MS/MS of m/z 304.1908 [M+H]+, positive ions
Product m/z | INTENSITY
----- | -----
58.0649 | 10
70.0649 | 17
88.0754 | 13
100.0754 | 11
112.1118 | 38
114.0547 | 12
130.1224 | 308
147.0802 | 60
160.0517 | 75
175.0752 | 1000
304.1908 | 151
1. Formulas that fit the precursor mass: C18H25NO3 (+0.3 ppm), C13H26ClN5O (+3.1 ppm), C12H26N5O2P (+3.7 ppm); 8 CHNOPSFCl formulas within 5 ppm
2. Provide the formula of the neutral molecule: C18H25NO3
3. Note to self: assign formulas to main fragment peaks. 175.0752 C11H11O2+, 160.0517 C10H8O2+, 130.1224 C7H16NO+
4. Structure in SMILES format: COc1ccc(C2CC2C(=O)N2CCC(C)OC(C)C2)cc1
5. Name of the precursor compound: (2RS,7SR)-4-[(1RS&,2RS&)-2-(4-methoxyphenyl)cyclopropanecarbonyl]-2,7-dimethyl-1,4-oxazepane
6. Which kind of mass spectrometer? Orbitrap ID-X
7. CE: NCE 20
